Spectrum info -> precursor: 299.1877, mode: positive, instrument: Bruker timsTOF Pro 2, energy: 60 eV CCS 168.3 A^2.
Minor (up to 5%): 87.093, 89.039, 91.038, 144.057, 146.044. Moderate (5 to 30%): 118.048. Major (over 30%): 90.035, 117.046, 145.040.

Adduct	[M+H]+
Formula	C17H22N4O
Groups	amide, tertiary amine, benzene ring, piperazine, pyrazole
Smiles	O=C(c1cccc2cn[nH]c12)N1CCN(C2CCCC2)CC1
